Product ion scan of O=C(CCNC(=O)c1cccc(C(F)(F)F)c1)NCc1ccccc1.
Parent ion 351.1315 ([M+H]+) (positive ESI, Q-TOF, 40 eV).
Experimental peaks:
173.0216 (100)
91.0546 (45)
190.0480 (7)
145.0265 (5)
202.0482 (3)
